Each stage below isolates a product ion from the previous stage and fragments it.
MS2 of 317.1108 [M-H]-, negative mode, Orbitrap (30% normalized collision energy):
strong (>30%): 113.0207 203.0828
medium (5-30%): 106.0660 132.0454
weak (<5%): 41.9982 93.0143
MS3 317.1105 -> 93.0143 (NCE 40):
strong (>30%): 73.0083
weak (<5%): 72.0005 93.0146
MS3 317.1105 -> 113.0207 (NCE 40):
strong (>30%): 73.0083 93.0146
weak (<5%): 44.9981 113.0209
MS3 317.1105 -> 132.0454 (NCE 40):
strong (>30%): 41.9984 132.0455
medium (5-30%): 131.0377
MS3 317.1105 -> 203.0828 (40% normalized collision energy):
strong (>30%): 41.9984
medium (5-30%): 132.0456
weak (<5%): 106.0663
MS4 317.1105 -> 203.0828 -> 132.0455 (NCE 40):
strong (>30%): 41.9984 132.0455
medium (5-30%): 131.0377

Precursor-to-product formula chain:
C17H15F2N2O2- -(C11H13FN2O2)-> C6H2F-
C17H15F2N2O2- -(C11H12N2O2)-> C6H3F2-
C17H15F2N2O2- -(C9H9F2NO)-> C8H6NO-
C17H15F2N2O2- -(C6H4F2)-> C11H11N2O2- -(C3H5NO)-> C8H6NO-
1. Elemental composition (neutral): C17H16F2N2O2
2. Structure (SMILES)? CCNC(=O)c1ccc(C)c(NC(=O)c2cccc(F)c2F)c1
